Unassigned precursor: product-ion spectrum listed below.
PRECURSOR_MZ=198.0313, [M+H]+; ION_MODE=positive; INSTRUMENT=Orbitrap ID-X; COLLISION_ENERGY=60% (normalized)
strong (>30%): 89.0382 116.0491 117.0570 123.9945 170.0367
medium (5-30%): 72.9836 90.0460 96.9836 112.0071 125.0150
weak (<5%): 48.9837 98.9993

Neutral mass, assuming [M+H]+: 198.0313 - 1.0073 = 197.0240 Da.
Candidate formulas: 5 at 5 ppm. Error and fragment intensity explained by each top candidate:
C8H8NO3P -0.8 ppm, 91%
C9H8ClNO2 -1.7 ppm, 100%
C7H4FN3O3 +1.8 ppm, 20%
C4H9Cl2N5 +2.7 ppm, 3%
C5H6F3N3S +2.9 ppm, 20%
We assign C9H8ClNO2, which fits the MS/MS peaks best (-1.7 ppm; RDBE = 6).
With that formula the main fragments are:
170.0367 C8H9ClNO+, loss of carbon monoxide (CO)
123.9945 C6H3ClN+, loss of C3H6O2 (methyl acetate or propionic acid)
117.0570 C8H7N+, loss of CH2ClO2
116.0491 C8H6N+, loss of CH3ClO2
96.9836 C5H2Cl+, loss of C4H7NO2
Fragment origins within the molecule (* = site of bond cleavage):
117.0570 *c1cc(C2CC2)c(*)cn1
116.0491 *c1cc(C2CC2)c(*)cn1
The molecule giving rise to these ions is O=C(O)c1cc(C2CC2)c(Cl)cn1 (C9H8ClNO2).
